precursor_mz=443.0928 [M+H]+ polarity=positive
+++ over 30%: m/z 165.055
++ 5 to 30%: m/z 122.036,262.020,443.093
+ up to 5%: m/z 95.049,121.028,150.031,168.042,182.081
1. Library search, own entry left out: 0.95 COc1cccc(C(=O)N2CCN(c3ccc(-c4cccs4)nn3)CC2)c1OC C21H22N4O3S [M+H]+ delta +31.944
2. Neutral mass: 442.0866
3. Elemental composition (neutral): C21H19ClN4O3S
4. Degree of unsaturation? 14
5. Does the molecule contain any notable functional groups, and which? amide, methoxy, benzene ring, thiazole, aryl chloride
6. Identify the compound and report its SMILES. COc1cccc(C(=O)NCCc2csc3nc(-c4ccc(Cl)cc4)nn23)c1OC
7. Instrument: Orbitrap ID-X
8. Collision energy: merged NCE 20/30/60
